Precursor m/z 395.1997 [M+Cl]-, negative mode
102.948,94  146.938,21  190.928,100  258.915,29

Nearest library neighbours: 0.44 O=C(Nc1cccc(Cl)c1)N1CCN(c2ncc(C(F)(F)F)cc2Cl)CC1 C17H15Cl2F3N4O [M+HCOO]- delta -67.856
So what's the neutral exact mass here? 360.2301
Based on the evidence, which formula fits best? C22H32O4
MS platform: Orbitrap ID-X
CE: stepped or merged NCE 15/20/60
